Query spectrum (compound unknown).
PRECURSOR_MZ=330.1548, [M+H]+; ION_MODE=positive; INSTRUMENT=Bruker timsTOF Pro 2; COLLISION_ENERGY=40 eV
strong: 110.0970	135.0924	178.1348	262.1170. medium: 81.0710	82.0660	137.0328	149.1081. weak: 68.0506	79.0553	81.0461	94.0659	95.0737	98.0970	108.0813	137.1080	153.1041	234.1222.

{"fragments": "262.1170 C11H15F3N3O+, 137.0328 C4H4F3N2+, 110.0970 C7H12N+, 82.0660 C5H8N+, 81.0710 C6H9+", "formula": "C14H18F3N5O", "rdbe": "7", "groups": "tertiary amine; piperidine; pyrazole; trifluoromethyl", "smiles": "FC(F)(F)Cc1noc(CN2CCC(Cn3cccn3)CC2)n1"}
